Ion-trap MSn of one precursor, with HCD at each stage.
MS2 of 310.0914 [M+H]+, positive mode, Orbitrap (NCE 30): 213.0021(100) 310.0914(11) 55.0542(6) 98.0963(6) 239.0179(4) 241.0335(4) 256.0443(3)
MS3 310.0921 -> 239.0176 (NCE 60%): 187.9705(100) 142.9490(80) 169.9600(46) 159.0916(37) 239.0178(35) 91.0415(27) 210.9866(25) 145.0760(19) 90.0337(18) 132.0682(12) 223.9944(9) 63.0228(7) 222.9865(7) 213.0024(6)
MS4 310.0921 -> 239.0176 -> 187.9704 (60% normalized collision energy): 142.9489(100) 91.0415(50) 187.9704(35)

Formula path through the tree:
C14H21BrN3+ -(C4H9N)-> C10H12BrN2+
Q: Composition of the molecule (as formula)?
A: C14H20BrN3
Q: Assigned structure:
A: Cc1nc(N2CCN(CC3CC3)CC2)ccc1Br
Q: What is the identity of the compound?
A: 1-(5-Bromo-6-methylpyridin-2-yl)-4-(cyclopropylmethyl)piperazine
